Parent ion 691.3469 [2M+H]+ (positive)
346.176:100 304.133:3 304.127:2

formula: C18H23N3O4
fragments: 346.176 C18H24N3O4+
instrument: Bruker timsTOF Pro 2
collision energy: 40 eV
ccs: 271.7
